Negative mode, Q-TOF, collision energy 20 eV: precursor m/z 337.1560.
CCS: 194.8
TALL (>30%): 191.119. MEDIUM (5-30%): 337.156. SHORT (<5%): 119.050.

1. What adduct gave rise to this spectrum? [M-H]-
2. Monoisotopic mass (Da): 338.1630
3. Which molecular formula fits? C20H22N2O3
4. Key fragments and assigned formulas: 191.119 C11H15N2O-, 119.050 C8H7O-
5. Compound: N-[4-(diethylcarbamoyl)phenyl]-2,3-dihydro-1-benzofuran-2-carboxamide
6. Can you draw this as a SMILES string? CCN(CC)C(=O)c1ccc(NC(=O)C2Cc3ccccc3O2)cc1
